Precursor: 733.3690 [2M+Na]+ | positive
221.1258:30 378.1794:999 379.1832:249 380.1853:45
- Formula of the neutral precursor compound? C20H25N3O3
- Label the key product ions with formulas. 378.1794 C20H25N3NaO3+
- Tentative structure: COC1CC(C(=O)N2CCCC2)N(C(=O)c2cc3ccc(C)cc3[nH]2)C1
- Instrument: Bruker timsTOF Pro 2
- Energy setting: 40 eV
- CCS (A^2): 257.8
